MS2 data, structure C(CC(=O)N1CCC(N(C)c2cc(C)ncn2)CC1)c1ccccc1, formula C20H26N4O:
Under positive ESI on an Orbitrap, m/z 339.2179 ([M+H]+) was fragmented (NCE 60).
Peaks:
dominant, 30-100%: 84.0804 [C5H10N+]	105.0695 [C8H9+]	117.0695 [C9H9+]	124.0865 [C6H10N3+]. intermediate, 5-30%: 55.0539 [C4H7+]	56.0492 [C3H6N+]	80.0491 [C5H6N+]	91.0538 [C7H7+]	115.0540 [C9H7+]. minor, 0-5%: 42.0337 [C2H4N+]	82.0647 [C5H8N+].
